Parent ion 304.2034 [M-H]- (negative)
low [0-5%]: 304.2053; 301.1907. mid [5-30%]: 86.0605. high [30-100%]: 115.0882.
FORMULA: C17H27N3O2
FRAGMENTS: 115.0882 C5H11N2O-, 86.0605 C4H8NO-
NAME: 2,2-dimethyl-3-{[(3-methyl-3-phenylbutan-2-yl)carbamoyl]amino}propanamide
SMILES: CC(NC(=O)NCC(C)(C)C(N)=O)C(C)(C)c1ccccc1
INSTRUMENT: Bruker timsTOF Pro 2
COLLISION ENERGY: 20 eV
CCS: 180.0
